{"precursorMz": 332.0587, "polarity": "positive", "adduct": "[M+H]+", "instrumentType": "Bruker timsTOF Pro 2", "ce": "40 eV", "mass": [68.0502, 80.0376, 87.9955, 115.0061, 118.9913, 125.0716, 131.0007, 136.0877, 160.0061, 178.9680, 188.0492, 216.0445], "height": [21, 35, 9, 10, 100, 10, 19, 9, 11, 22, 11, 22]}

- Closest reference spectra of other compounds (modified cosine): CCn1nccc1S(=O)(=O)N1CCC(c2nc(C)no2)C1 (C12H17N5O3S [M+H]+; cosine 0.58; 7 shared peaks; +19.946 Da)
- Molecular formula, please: C11H14ClN5O3S
- Which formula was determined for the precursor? C11H15ClN5O3S+
- Functional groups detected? sulfonamide, pyrrolidine, pyrazole, aryl chloride
- Translate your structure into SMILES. Cc1noc(C2CCN(S(=O)(=O)c3c(Cl)cnn3C)C2)n1
